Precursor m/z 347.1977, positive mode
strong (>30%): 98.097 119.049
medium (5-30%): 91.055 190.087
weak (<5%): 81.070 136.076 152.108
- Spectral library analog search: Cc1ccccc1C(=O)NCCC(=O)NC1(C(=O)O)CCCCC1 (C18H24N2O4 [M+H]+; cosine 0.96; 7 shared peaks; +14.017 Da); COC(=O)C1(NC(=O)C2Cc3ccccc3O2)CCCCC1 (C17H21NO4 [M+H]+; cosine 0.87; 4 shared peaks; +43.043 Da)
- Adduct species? [M+H]+
- Write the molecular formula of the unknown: C19H26N2O4
- From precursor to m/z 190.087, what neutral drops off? C8H15NO2
- Annotation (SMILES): COC(=O)C1(NC(=O)CCNC(=O)c2ccccc2C)CCCCC1
- Instrument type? Bruker timsTOF Pro 2
- Which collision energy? 40 eV
- CCS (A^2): 186.2
